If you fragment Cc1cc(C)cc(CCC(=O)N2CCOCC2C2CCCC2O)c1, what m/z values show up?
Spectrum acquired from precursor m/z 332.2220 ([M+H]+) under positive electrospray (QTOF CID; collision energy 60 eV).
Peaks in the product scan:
strong (>30%): 119.0865 [C9H11+] 133.1023 [C10H13+]
medium (5-30%): 77.0393 [C6H5+] 86.0607 [C4H8NO+] 91.0551 [C7H7+] 105.0705 [C8H9+] 115.0551 [C9H7+] 117.0709 [C9H9+] 131.0866 [C10H11+] 154.1241 [C9H16NO+]
weak (<5%): 72.0453 [C3H6NO+] 79.0548 [C6H7+] 93.0711 [C7H9+] 103.0552 [C8H7+] 104.0630 [C8H8+]
